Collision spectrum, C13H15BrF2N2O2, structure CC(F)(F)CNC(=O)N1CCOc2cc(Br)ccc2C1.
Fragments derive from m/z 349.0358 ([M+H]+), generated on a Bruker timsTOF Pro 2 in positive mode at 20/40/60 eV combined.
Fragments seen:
91.0545[7] C7H7+
120.0574[22] C8H8O+
132.0575[10] C9H8O+
133.0647[7] C9H9O+
145.0775[36] C6H10FN2O+
165.0841[100] C6H11F2N2O+
228.0024[87] C9H11BrNO+
253.9806[7] C10H9BrNO2+
329.0305[7] C13H15BrFN2O2+
349.0371[18] C13H16BrF2N2O2+
